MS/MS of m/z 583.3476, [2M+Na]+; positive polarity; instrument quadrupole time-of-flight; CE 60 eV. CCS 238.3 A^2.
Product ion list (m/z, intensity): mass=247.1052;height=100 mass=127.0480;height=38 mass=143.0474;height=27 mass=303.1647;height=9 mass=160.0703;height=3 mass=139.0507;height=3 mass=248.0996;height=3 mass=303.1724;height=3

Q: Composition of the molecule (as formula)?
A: C15H24N2O3
Q: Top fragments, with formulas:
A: 247.1052 C11H16N2NaO3+, 143.0474 C8H8NaO+, 127.0480 C3H8N2NaO2+
Q: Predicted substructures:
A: alcohol, urea, benzene ring
Q: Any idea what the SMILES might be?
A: Cc1ccc(CNC(=O)NCCO)c(OC(C)(C)C)c1
